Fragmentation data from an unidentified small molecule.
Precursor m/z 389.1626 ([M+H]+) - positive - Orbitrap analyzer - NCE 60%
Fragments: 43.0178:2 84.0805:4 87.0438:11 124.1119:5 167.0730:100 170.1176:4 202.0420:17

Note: [M+H]+ assumed; M = 389.1626 - 1.0073 = 388.1553 Da.
Formula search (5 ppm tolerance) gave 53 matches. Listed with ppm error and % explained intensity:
C21H25ClN2O3 -0.1 ppm, 100%
C20H25N2O4P +0.3 ppm, 100%
C16H22F2N4O5 -1.3 ppm, 100%
C19H21FN4O4 +1.6 ppm, 100%
Peak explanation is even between C21H25ClN2O3 and C20H25N2O4P. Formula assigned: C21H25ClN2O3 (-0.1 ppm, RDBE 10).
Peak-by-peak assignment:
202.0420 C12H9ClN+, loss of C9H17NO3
170.1176 C9H16NO2+, loss of C12H10ClNO
167.0730 C12H9N+, loss of C9H17ClNO3
124.1119 C8H14N+, loss of C13H12ClNO3
87.0438 C4H7O2+, loss of C17H19ClN2O
84.0805 C5H10N+, loss of C16H16ClNO3; tetrahydropyridinium (piperidine type)
Pieces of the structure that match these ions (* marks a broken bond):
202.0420 *C(c1ccc(Cl)cc1)c1ccccn1
170.1176 *C1CCN(CCCC(=O)O)CC1
167.0730 *c1ccc(C(*)c2ccccn2)cc1
124.1119 *CCCN1CCC(*)CC1
Compound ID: Bepotastine; molecular formula C21H25ClN2O3; SMILES O=C(O)CCCN1CCC(OC(c2ccc(Cl)cc2)c2ccccn2)CC1
What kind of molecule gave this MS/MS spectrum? Benzenoids > Benzene and substituted derivatives > Benzylethers
